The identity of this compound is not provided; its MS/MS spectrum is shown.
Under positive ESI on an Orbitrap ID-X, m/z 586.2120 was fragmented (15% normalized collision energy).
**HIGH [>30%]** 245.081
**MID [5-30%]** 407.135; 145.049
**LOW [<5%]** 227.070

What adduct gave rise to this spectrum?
[M+NH4]+
What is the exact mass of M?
568.1792
Which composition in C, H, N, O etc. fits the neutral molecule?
C26H32O14
Groups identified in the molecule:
phenol; alcohol; glycoside; benzene ring
Deduced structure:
OCC1OC(Oc2cc(O)cc(C=Cc3ccc(OC4OC(CO)C(O)C(O)C4O)cc3O)c2)C(O)C(O)C1O
Substance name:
Mulberroside A
